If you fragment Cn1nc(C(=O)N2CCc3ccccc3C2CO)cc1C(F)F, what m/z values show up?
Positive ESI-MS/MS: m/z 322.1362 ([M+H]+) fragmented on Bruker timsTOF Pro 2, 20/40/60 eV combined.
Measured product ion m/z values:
81.0448 (3), 91.0544 (5), 117.0699 (5), 119.0857 (9), 127.0547 (2), 128.0620 (5), 129.0700 (7), 146.0969 (7), 159.0370 (100), 211.0161 (9), 213.0133 (3), 304.1266 (37), 322.1371 (11)
CCS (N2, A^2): 171.8
